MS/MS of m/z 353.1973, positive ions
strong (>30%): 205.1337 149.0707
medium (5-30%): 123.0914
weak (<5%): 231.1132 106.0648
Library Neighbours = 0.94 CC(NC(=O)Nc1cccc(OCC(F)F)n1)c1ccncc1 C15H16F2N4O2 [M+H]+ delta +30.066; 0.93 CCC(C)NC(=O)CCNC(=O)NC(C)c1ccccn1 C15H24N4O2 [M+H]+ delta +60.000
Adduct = [M+H]+
Formula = C20H24N4O2
Groups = lactam; urea; benzene ring; pyridine
Smiles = n1ccccc1C(C)NC(=O)NC1CCCN(Cc2ccccc2)C1=O
Instrument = Orbitrap ID-X
Collision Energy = NCE 20%
